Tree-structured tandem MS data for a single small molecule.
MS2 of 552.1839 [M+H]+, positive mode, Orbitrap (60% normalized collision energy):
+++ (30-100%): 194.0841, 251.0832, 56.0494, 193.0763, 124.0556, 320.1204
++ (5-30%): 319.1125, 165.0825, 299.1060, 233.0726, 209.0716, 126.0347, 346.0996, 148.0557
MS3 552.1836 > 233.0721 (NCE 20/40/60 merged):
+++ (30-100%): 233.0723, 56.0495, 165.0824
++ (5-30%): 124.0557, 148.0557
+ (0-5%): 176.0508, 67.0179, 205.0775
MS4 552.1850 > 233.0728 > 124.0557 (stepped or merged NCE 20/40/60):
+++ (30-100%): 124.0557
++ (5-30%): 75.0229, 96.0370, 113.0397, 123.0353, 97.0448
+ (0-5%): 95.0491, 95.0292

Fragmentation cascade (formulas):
C31H24F2N5O3+ -(C19H14FN3O)-> C12H10FN2O2+
formula: C31H23F2N5O3
class: Benzene and substituted derivatives / Anilides
smiles: Cc1c(C(=O)Nc2ccc(Oc3ccnc4[nH]cc(-c5ccccc5)c34)c(F)c2)c(=O)n(-c2ccc(F)cc2)n1C
